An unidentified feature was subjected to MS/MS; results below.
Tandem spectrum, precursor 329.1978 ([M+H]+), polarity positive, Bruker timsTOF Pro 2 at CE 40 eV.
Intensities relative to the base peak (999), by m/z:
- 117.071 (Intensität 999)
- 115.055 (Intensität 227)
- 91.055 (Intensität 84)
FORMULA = C18H24N4O2
SMILES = CCn1c(C2CC(OC)CN2CC=Cc2ccccc2)n[nH]c1=O
NAME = 4-ethyl-3-[(2S,4S)-4-methoxy-1-(3-phenylprop-2-en-1-yl)pyrrolidin-2-yl]-4,5-dihydro-1H-1,2,4-triazol-5-one
